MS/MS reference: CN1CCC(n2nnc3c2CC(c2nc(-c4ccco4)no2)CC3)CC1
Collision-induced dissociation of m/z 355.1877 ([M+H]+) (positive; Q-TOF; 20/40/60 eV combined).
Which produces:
Small (0-5%)	191.1546, 284.1402, 327.1800
Medium (5-30%)	70.0651 [C4H8N+], 96.0807 [C6H10N+], 148.1128
Large (30-100%)	98.0966 [C6H12N+], 355.1880 [C18H23N6O2+]
CCS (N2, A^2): 182.1
